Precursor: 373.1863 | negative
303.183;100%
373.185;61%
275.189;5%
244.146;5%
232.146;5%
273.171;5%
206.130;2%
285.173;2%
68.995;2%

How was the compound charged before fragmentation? [M-H]-. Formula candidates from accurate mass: C17H25F3N4O2 (+1.6 ppm), C15H22N10O2 (+2.3 ppm), C17H33F3OS2 (+2.9 ppm), C20H22N8 (-8.5 ppm); 66 CHNOPSFCl formulas within 10 ppm. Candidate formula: C17H25F3N4O2. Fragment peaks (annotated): 303.183 C16H23N4O2-, 273.171 C15H21N4O-, 232.146 C13H18N3O-. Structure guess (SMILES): O=C(Nc1c[nH]nc1C1CCCN(CC(O)C(F)(F)F)C1)C1CCCC1. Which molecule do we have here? N-{3-[1-(3,3,3-trifluoro-2-hydroxypropyl)piperidin-3-yl]-1H-pyrazol-4-yl}cyclopentanecarboxamide. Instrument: Bruker timsTOF Pro 2. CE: 20/40/60 eV combined. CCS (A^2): 195.2.
